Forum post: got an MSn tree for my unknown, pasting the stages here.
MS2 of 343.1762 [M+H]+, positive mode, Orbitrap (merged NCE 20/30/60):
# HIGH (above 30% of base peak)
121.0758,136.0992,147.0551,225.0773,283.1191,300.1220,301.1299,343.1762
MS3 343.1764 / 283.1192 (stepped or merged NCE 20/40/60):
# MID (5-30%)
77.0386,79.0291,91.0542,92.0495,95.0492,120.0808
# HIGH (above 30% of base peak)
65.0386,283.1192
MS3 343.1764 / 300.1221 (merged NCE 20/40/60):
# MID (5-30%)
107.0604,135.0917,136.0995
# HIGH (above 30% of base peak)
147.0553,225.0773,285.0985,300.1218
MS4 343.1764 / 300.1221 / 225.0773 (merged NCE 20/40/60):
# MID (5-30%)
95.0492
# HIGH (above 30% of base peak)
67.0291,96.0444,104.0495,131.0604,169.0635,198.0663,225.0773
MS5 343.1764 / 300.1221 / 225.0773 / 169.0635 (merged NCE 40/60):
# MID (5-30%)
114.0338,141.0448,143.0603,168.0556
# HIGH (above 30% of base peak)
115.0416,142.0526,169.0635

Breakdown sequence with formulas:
C18H23N4O3+, minus C3H8O gives C15H15N4O2+
C18H23N4O3+, minus C3H7 gives C15H16N4O3+, minus C3H7O2 gives C12H9N4O+, minus C2H2NO gives C10H7N3+
{"formula": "C18H22N4O3", "smiles": "CCN(c1ccc(NC(=O)c2cnc(C(=O)OC)cn2)cc1)C(C)C"}
